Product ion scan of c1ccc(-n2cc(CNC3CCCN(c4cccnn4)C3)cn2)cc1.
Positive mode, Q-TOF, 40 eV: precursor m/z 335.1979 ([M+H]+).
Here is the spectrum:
117.058; 29
128.050; 74 (C9H6N+)
130.066; 82
142.053; 22 (C9H6N2+)
156.068; 26 (C10H8N2+)
157.077; 999 (C10H9N2+)
Collision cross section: 183.9
